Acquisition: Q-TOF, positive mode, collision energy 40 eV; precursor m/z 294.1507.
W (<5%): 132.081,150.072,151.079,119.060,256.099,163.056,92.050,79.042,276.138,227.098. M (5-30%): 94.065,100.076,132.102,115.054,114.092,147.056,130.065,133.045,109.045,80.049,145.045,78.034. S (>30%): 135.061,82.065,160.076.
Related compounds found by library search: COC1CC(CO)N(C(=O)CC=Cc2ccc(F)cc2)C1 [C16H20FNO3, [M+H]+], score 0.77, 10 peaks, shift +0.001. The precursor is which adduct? [M+H]+. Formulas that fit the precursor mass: C16H20FNO3 (+2.4 ppm), C12H19N7S (+4.0 ppm), C14H17F2N5 (-6.1 ppm), C11H20F5NO2 (+6.8 ppm); 19 CHNOPSFCl formulas within 10 ppm. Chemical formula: C16H20FNO3. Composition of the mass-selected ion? C16H21FNO3+. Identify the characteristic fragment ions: 109.045 = fluorobenzyl. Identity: 4-(2-fluorophenyl)-1-[(2S,4S)-2-(hydroxymethyl)-4-methoxypyrrolidin-1-yl]but-3-en-1-one. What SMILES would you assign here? C1(OC)CC(CO)N(C(=O)CC=Cc2ccccc2F)C1.
